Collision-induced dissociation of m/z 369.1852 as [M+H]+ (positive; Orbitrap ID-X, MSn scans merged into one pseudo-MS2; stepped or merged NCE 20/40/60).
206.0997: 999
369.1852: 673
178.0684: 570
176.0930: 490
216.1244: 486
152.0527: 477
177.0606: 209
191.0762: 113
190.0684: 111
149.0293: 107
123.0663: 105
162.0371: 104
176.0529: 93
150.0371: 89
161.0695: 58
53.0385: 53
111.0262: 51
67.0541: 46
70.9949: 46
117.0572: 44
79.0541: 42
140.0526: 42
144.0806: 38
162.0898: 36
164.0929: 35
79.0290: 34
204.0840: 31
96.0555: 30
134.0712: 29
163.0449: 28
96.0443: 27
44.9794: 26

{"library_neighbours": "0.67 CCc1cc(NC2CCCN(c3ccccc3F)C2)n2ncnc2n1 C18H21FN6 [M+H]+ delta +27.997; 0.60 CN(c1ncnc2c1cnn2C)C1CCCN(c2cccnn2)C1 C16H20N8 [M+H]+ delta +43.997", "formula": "C19H24N6S", "fragments": "206.0997 C12H16NS+, 178.0684 C10H12NS+, 176.0930 C8H10N5+", "rdbe": "11", "smiles": "CCc1cc(N2CCCC(c3nc4c(s3)CCCC4)C2)n2ncnc2n1"}
